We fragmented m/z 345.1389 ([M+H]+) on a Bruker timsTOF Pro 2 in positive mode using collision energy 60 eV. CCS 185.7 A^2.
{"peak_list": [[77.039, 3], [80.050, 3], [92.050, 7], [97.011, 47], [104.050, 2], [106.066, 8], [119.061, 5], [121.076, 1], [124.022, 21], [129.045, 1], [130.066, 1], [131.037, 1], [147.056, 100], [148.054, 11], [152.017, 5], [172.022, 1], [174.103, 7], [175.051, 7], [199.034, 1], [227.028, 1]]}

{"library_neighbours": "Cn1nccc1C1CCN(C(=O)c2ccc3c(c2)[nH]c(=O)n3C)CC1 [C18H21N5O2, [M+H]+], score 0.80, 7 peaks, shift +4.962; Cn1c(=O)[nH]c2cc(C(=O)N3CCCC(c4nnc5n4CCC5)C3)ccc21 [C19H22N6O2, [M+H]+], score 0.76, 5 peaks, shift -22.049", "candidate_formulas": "C17H20N4O2S (+2.7 ppm), C14H24ClF3N2S (+4.5 ppm), C12H21ClN8S (+5.2 ppm); 73 CHNOPSFCl formulas within 10 ppm", "formula": "C17H20N4O2S", "fragments": "147.056 C8H7N2O+, 124.022 C6H6NS+, 106.066 C7H8N+", "smiles": "CN(C)Cc1ccc(C(N)=O)cc1NC(=O)c1scnc1C1CC1"}
